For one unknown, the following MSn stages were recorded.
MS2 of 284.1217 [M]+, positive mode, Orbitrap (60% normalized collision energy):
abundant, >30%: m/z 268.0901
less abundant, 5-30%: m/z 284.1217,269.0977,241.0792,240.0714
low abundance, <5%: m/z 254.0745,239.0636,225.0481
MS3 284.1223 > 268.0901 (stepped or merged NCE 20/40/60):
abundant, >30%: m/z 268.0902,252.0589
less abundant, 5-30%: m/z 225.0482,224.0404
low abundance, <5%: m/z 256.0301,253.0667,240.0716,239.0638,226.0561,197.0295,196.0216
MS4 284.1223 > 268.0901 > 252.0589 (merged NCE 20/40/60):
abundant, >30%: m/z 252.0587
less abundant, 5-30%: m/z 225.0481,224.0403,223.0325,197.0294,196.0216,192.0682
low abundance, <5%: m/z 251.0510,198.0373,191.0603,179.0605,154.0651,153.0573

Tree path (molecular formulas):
C16H18N3S+ -(CH4)-> C15H14N3S+ -(CH4)-> C14H10N3S+
1. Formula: C16H18N3S+
2. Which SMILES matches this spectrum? CN(C)c1ccc2nc3ccc(=[N+](C)C)cc-3sc2c1
3. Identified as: 3-N,3-N,7-N,7-N-tetramethylphenothiazin-5-ium-3,7-diamine
